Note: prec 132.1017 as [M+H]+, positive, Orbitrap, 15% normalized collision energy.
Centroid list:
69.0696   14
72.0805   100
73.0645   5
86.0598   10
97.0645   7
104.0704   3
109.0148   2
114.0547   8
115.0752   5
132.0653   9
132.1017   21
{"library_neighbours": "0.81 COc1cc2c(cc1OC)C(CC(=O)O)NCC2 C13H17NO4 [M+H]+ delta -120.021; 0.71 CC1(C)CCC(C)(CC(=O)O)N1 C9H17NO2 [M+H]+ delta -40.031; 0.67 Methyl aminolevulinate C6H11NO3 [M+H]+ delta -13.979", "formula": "C6H13NO2", "fragments": "115.0752 C6H11O2+; 97.0645 C6H9O+; 86.0598 C4H8NO+; 72.0805 C4H10N+; 69.0696 C5H9+", "rdbe": "1"}
